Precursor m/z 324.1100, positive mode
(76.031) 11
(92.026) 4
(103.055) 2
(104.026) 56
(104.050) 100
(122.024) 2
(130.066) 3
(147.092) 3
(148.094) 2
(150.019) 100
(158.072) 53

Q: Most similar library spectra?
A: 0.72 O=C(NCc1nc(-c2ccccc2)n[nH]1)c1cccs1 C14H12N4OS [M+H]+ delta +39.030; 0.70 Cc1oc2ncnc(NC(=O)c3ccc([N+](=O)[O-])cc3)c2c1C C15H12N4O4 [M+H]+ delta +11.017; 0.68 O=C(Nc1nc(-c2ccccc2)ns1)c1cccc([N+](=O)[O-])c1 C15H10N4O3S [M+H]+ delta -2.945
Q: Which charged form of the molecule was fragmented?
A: [M+H]+
Q: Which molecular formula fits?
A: C16H13N5O3
Q: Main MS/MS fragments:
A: 158.072 C9H8N3+, 150.019 C7H4NO3+, 104.050 C7H6N+
Q: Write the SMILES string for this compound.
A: O=C(NCc1nc(-c2ccccc2)n[nH]1)c1cccc([N+](=O)[O-])c1
Q: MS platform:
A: Bruker timsTOF Pro 2
Q: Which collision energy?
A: 40 eV
Q: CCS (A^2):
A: 181.0
